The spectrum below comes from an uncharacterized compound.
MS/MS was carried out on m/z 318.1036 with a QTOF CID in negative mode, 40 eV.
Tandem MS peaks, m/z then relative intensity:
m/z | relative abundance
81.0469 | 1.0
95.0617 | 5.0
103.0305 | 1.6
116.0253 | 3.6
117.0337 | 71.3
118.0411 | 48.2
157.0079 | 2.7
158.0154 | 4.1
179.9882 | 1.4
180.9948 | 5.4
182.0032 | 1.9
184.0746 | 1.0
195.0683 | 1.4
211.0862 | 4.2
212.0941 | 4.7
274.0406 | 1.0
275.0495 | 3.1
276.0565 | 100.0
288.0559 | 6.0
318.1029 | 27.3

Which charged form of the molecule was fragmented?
[M-H]-
Chemical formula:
C14H17N5O2S
Structural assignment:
Cc1nn(C(C)C)c(C)c1S(=O)(=O)Nc1ccnc(C#N)c1
